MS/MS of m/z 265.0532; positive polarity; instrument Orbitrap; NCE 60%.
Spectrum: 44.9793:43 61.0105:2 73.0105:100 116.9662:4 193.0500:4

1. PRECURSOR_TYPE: [M+H]+
2. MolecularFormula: C13H12O4S
3. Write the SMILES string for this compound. Cc1cc(=O)c2c(O)cc(OCC3CS3)cc2o1
4. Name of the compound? HSP27 inhibitor J2
